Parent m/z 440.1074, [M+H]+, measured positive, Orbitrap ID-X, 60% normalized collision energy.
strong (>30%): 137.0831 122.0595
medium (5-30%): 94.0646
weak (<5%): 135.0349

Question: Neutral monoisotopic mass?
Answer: 439.1002
Question: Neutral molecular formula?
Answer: C22H18FN3O4S
Question: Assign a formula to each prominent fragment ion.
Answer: 137.0831 C8H11NO+; 135.0349 C7H4FN2+; 122.0595 C7H8NO+; 94.0646 C6H8N+
Question: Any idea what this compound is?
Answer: 2-[3-(4-FLUOROPHENYL)-1,2,4-OXADIAZOL-5-YL]-N-(2-METHOXY-5-METHYLPHENYL)BENZENE-1-SULFONAMIDE
Question: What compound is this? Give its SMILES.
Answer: COc1ccc(C)cc1NS(=O)(=O)c1ccccc1-c1nc(-c2ccc(F)cc2)no1
